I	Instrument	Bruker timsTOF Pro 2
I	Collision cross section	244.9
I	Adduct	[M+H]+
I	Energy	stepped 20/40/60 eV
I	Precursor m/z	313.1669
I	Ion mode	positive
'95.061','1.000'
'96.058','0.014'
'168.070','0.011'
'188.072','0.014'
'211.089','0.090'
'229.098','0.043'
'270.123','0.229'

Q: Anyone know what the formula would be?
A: C17H20N4O2
Q: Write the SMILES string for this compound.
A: c1(CN(C)C(=O)C2CN(C)C(=O)c3ccccc32)cnn(C)c1
Q: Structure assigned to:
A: N,2-dimethyl-N-[(1-methyl-1H-pyrazol-4-yl)methyl]-1-oxo-1,2,3,4-tetrahydroisoquinoline-4-carboxamide
